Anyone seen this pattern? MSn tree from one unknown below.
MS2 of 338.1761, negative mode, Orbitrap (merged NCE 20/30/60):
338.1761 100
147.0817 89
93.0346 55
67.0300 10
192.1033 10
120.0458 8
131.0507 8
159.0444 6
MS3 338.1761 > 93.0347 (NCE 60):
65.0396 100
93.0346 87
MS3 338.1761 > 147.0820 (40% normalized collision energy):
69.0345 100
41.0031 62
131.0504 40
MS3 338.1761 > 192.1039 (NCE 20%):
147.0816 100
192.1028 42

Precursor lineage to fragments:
C21H24NO3- -(C15H19NO2)-> C6H5O-
C21H24NO3- -(C11H13NO2)-> C10H11O-
C21H24NO3- -(C10H10O)-> C11H14NO2-
Adduct	[M-H]-
Formula	C21H25NO3
Smiles	CC(O)(CCc1ccccc1)C(=O)NC1CCCOc2ccccc21
